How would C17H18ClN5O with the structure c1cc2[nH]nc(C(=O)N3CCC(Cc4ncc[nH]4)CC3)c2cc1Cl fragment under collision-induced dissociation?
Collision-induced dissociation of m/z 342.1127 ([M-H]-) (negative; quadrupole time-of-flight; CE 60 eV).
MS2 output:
(80.0372,150);(81.0455,25);(115.0299,131);(121.9926,65);(149.9879,196);(151.0067,438);(162.1029,77);(164.1193,999);(171.0431,41);(177.9941,26)
